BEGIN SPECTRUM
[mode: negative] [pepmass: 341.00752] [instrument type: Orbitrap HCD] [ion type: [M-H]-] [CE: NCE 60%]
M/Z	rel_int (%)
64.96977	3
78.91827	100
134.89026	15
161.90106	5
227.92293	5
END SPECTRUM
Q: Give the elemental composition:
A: C12H15BrN4OS
Q: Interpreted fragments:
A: 227.92293 C6H3BrN3S-, 78.91827 Br-
Q: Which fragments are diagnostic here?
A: 78.91827 = bromide
Q: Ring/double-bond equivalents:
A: 7
Q: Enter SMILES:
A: Brc1cc2ncnc(NCCN3CCOCC3)c2s1
